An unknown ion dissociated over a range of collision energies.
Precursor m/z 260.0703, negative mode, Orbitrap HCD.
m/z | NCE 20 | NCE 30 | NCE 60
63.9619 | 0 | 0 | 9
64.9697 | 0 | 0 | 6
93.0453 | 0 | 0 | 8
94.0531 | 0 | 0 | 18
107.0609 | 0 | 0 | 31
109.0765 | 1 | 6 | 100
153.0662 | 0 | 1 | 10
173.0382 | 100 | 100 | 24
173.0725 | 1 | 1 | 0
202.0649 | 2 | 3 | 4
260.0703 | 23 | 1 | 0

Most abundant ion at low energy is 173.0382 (C6H9N2O2S-); at high energy it is 109.0765 (C6H9N2-).
Precursor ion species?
[M-H]-
Assign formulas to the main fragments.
173.0382 C6H9N2O2S-; 109.0765 C6H9N2-; 107.0609 C6H7N2-; 94.0531 C5H6N2-
Molecular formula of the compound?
C9H15N3O4S
SMILES:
Cc1nn(C)c(C)c1S(=O)(=O)N(C)CC(=O)O
